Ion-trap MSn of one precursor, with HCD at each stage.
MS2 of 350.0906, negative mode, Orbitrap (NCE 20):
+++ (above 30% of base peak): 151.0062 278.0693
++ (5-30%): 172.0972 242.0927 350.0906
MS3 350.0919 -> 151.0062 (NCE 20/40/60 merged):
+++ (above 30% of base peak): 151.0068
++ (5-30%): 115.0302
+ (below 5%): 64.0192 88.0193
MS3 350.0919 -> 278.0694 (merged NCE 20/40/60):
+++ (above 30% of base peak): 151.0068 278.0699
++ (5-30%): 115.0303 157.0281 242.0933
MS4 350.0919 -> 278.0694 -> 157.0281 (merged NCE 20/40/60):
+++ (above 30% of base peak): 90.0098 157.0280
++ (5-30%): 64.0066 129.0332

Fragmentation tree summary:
C16H17ClN3O4- -(C9H13NO4)-> C7H4ClN2-
C16H17ClN3O4- -(C3H4O2)-> C13H13ClN3O2- -(C5H10ClO)-> C8H3N3O-
How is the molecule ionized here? [M-H]-. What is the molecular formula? C16H18ClN3O4. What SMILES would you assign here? O=C(O)CCN(CC1CCCO1)C(=O)c1cnn2cccc(Cl)c12. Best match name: 3-(1-{4-chloropyrazolo[1,5-a]pyridin-3-yl}-N-[(oxolan-2-yl)methyl]formamido)propanoic acid.
